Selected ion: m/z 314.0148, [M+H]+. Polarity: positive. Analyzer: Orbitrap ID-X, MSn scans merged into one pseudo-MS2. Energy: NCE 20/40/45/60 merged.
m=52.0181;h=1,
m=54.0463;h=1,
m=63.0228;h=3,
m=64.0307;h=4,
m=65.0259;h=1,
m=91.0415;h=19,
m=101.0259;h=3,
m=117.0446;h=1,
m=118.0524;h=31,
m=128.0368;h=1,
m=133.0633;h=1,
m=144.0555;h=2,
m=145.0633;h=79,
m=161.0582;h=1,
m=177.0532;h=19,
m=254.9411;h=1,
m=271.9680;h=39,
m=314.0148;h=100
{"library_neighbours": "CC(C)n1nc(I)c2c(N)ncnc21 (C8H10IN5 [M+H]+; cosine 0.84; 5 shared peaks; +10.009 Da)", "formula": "C11H12IN3", "fragments": "271.9680 C8H7IN3+, 145.0633 C8H7N3+", "smiles": "N(c1ncnc2ccc(I)cc12)C(C)C", "name": "6-iodo-N-(propan-2-yl)quinazolin-4-amine"}
